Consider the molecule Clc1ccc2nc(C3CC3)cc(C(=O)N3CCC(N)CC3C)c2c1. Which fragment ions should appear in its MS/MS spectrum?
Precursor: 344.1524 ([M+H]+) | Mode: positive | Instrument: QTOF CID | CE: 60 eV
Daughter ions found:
major, >30%: 162.0116 [C9H5ClN+] 167.0739 [C12H9N+] 176.0268 [C10H7ClN+] 203.0501 204.0582 [C12H11ClN+]
moderate, 5-30%: 140.0503 [C10H6N+] 141.0579 [C10H7N+] 164.0269 [C9H7ClN+] 168.0813 [C12H10N+] 169.0888 [C12H11N+] 188.0270 [C11H7ClN+] 201.0353 202.0423 [C12H9ClN+]
Ion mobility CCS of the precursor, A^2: 185.9
